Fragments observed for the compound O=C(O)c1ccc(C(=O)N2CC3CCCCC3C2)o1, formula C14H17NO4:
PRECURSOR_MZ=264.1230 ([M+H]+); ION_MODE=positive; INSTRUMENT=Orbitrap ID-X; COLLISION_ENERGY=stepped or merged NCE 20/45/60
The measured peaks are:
mz: [55.0540,67.0540,81.0696,95.0124,109.1010,139.0024,156.0290,168.0292,264.1227]
intensity: [5,23,5,11,9,91,5,6,100]
annotation: ["C4H7+","C5H7+","C6H9+","C5H3O2+","C8H13+","C6H3O4+","C6H6NO4+","C7H6NO4+","C14H18NO4+"]
